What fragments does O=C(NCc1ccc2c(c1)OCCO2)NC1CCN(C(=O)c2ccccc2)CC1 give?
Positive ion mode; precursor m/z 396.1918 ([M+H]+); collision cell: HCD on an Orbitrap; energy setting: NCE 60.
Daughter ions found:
91.054 = 4 "C7H7+"
93.069 = 5 "C7H9+"
95.049 = 7 "C6H7O+"
105.033 = 24 "C7H5O+"
121.064 = 11 "C8H9O+"
123.044 = 8 "C7H7O2+"
131.049 = 3 "C9H7O+"
149.059 = 100 "C9H9O2+"
